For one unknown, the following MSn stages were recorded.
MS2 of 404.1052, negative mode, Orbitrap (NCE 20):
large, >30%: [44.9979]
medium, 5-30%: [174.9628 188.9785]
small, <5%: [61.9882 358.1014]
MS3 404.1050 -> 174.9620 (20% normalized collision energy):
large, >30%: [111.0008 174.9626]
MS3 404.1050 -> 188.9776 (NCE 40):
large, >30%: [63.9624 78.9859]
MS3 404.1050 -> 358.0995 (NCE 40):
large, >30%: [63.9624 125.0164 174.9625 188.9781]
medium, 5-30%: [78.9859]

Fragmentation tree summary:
C16H23ClN3O5S- -(C10H19N3O3)-> C6H4ClO2S-
C16H23ClN3O5S- -(C9H17N3O3)-> C7H6ClO2S-
C16H23ClN3O5S- -(CH2O2)-> C15H21ClN3O3S-
{"adduct": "[M+HCOO]-", "formula": "C15H22ClN3O3S", "smiles": "CCN1CCN(C(=O)NCCS(=O)(=O)c2ccc(Cl)cc2)CC1"}
